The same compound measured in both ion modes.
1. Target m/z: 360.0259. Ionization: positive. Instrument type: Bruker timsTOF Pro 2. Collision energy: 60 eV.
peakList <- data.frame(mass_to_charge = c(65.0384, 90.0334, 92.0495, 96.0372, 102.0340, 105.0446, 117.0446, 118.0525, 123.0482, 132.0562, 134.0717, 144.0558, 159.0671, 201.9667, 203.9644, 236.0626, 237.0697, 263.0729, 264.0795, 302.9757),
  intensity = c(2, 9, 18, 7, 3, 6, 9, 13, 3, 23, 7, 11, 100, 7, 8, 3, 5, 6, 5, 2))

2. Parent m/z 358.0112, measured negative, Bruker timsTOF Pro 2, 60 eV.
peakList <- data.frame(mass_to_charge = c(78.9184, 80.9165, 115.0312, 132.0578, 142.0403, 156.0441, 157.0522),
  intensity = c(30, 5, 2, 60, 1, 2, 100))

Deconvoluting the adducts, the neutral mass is 359.0186 from 360.0259 as [M+H]+, 359.0185 from 358.0112 as [M-H]-.
Give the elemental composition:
C15H11BrFN5
Determine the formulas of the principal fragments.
from the [M-H]- precursor, 157.0522 C8H5N4-; 78.9184 Br-
What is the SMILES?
NC1=Nc2nc3ccccc3n2C(c2ccc(Br)cc2F)N1
What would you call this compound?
13-(4-bromo-2-fluorophenyl)-1,8,10,12-tetraazatricyclo[7.4.0.0,2,7]trideca-2,4,6,8,10-pentaen-11-amine
